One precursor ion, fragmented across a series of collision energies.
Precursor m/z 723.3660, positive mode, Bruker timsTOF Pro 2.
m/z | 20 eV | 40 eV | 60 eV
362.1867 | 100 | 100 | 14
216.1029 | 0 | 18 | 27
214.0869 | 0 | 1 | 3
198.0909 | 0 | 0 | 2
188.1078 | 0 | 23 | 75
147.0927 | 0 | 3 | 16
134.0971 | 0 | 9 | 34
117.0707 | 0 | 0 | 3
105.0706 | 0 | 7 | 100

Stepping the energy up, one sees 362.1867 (C22H24N3O2+) lose its lead to 105.0706 (C8H9+).
ADDUCT: [2M+H]+
FORMULA: C22H23N3O2
SMILES: CCc1ccc(-c2noc(C3CC(=O)N(CCc4ccccc4)C3)n2)cc1
